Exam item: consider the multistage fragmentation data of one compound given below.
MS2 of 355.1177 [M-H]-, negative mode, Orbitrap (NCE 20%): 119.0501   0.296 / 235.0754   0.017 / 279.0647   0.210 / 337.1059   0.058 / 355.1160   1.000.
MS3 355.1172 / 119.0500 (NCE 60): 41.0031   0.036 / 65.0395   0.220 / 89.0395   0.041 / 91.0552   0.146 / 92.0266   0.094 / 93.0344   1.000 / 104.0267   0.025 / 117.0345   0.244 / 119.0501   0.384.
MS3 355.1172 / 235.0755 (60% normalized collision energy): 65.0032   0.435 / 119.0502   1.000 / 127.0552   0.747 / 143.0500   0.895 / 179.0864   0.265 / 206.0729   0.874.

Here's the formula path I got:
C20H19O6-, minus C12H12O5 gives C8H7O-
C20H19O6-, minus C4H8O4 gives C16H11O2-
Which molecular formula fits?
C20H20O6
Canonical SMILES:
CC(C)(O)C1Oc2cc3c(cc2C1O)C(=O)CC(c1ccc(O)cc1)O3
